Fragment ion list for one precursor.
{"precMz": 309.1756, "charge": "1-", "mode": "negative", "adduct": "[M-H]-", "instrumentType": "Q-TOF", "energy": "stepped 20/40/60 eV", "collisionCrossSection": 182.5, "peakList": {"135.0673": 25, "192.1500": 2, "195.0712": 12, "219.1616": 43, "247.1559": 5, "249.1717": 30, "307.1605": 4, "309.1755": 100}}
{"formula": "C15H26N4OS", "smiles": "CC(C)(C)CC(CO)Nc1cc(N2CCSCC2)ncn1", "name": "4,4-dimethyl-2-{[6-(thiomorpholin-4-yl)pyrimidin-4-yl]amino}pentan-1-ol"}
